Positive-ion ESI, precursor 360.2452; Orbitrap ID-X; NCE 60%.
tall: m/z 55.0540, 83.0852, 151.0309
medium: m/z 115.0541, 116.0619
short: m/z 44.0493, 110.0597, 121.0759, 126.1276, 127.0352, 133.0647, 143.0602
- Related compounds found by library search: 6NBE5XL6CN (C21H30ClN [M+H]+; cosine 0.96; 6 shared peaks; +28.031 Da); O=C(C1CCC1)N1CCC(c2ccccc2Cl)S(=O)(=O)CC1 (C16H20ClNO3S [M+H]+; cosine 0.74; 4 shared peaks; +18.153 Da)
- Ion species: [M+H]+
- So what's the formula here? C23H34ClN
- SMILES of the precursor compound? c1cc(C=CCN(CC)C2CCCCC2)cc(Cl)c1C1CCCCC1
